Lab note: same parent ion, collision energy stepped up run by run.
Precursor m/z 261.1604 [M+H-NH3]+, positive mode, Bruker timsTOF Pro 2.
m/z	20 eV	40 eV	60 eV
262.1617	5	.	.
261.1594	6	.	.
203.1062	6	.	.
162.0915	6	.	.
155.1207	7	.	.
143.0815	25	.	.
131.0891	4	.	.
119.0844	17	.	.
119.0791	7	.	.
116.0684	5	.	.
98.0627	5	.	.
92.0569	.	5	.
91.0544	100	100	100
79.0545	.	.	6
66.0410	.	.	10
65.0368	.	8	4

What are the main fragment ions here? 143.0815 C6H11N2O2+, 119.0844 C9H11+, 91.0544 C7H7+. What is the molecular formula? C15H23N3O2. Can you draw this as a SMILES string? N(CC(C)c1ccccc1)C(=O)C(NC(N)=O)C(C)C.
